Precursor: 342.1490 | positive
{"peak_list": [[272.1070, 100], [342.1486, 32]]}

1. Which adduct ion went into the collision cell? [M+H]+
2. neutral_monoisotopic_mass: 341.1409
3. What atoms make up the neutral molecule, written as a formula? C15H23N3O4S
4. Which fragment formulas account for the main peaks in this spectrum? 272.1070 C11H18N3O3S+
5. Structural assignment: COc1cncc(S(=O)(=O)N2CCCN(C(=O)C(C)C)CC2)c1
6. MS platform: Bruker timsTOF Pro 2
7. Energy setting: 20 eV
8. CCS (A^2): 174.4
